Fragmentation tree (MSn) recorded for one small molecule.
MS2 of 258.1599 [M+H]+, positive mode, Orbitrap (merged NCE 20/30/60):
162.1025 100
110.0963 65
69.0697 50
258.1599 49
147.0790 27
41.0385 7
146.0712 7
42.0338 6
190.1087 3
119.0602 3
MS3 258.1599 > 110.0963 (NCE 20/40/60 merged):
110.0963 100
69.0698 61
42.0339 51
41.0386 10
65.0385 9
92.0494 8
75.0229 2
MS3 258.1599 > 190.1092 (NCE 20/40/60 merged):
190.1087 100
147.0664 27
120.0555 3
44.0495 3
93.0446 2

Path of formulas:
C15H20N3O+ -(C8H8N2O)-> C7H12N+
{"formula": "C15H19N3O", "smiles": "CN(C(=O)C1CCCC1)c1nc2ccccc2n1C"}
